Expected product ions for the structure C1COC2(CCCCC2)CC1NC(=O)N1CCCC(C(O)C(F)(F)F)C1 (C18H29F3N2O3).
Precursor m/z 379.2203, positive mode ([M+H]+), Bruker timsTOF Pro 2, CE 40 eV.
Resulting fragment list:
abundant:
184.095 [C7H13F3NO+], 210.074 [C8H11F3NO2+], 227.100 [C8H14F3N2O2+]
less abundant:
74.061 [C3H8NO+], 79.055 [C6H7+], 93.070 [C7H9+], 107.086 [C8H11+], 109.102 [C8H13+], 135.117 [C10H15+], 149.058 [C7H8F3+], 153.128 [C10H17O+]
low abundance:
67.055 [C5H7+], 71.050 [C4H7O+], 81.070 [C6H9+], 129.052 [C4H8F3O+], 190.068 [C8H10F2NO2+]
CCS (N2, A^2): 185.8
